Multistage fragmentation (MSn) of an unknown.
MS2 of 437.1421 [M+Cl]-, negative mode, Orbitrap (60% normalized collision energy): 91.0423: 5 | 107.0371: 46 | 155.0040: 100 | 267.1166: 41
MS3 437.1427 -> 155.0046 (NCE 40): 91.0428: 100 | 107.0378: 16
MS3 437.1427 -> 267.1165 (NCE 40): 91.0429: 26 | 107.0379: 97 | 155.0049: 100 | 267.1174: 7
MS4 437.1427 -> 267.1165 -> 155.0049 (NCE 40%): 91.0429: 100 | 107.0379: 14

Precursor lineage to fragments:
C20H26ClN4O3S- -(C7H7ClN2O)-> C13H19N2O2S- -(C7H14N)-> C6H5NO2S-
{"formula": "C20H26N4O3S", "smiles": "CC1CC(C)CN(S(=O)(=O)c2ccc(NC(=O)NCc3cccnc3)cc2)C1"}
